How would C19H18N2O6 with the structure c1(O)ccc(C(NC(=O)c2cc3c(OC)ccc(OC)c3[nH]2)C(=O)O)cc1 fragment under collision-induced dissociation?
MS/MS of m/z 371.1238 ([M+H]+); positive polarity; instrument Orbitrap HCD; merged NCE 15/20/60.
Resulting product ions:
ProductMz,Relative,assignment
221.0918,100.0,C11H13N2O3+
204.0655,44.6,C11H10NO3+
176.0708,33.5,C10H10NO2+
163.0629,19.7,C9H9NO2+
191.0578,13.9,C10H9NO3+
149.0598,13.6,
178.0863,12.0,C10H12NO2+
151.0389,10.2,C8H7O3+
95.0492,8.4,C6H7O+
123.0441,7.8,C7H7O2+
161.0472,5.8,C9H7NO2+
122.0600,5.8,C7H8NO+
